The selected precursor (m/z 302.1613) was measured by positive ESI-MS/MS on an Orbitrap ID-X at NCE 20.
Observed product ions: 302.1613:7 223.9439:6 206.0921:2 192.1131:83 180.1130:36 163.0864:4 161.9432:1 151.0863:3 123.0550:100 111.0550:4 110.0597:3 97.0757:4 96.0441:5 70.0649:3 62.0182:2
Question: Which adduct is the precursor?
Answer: [M+H]+
Question: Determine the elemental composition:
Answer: C15H19N5O2
Question: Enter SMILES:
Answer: Cc1ccc(OC2CCN(C(=O)c3c(C)n[nH]c3C)C2)nn1
